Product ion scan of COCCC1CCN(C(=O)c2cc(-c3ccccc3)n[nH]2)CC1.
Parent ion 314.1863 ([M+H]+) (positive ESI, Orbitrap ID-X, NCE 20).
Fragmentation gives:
intense, >30% | 314.186
moderate, 5-30% | 144.138,189.066,205.133
faint, <5% | 112.112,171.057
